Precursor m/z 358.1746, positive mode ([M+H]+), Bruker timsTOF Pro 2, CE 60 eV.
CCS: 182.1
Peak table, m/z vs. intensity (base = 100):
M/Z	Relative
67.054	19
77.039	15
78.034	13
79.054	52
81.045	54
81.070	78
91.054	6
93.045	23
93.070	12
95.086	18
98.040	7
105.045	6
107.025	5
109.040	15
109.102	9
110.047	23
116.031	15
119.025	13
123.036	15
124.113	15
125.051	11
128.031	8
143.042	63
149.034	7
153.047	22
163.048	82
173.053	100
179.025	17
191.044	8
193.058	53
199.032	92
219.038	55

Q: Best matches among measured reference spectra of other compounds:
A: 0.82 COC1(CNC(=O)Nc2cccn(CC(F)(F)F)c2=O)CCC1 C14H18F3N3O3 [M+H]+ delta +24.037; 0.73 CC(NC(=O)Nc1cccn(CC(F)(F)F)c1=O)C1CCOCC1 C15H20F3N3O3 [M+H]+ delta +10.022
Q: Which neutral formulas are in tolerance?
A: C19H26ClF2NO (+0.6 ppm), C17H22F3N3O2 (+2.6 ppm), C15H19N9O2 (+3.2 ppm), C11H25ClFN7O3 (-5.1 ppm), C17H28FN3S2 (-9.9 ppm); 54 CHNOPSFCl formulas within 10 ppm
Q: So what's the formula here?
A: C17H22F3N3O2
Q: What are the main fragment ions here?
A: 219.038 C8H6F3N2O2+; 199.032 C8H5F2N2O2+; 193.058 C7H8F3N2O+; 163.048 C6H6F3N2+; 143.042 C6H5F2N2+; 81.070 C6H9+; 81.045 C4H5N2+; 79.054 C6H7+
Q: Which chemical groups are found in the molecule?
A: urea, pyridine, trifluoromethyl
Q: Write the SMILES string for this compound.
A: CC(C)C1N(C(=O)Nc2cccn(CC(F)(F)F)c2=O)CC12CCC2
